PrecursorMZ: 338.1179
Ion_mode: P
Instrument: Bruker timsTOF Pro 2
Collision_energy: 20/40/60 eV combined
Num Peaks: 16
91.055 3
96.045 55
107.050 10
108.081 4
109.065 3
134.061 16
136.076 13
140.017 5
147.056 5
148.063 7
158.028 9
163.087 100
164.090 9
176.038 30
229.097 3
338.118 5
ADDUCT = [M+H]+
NEUTRAL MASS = 337.1096
PRECURSOR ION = C15H20N3O4S+
FRAGMENTS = 163.087 C9H11N2O+; 148.063 C8H8N2O+; 147.056 C8H7N2O+; 107.050 C7H7O+
FORMULA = C15H19N3O4S
RDBE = 8
GROUPS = methoxy; secondary amine; benzene ring
SMILES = C(c1nc(-c2ccc(C)cc2OC)no1)C1CNCCS1(=O)=O
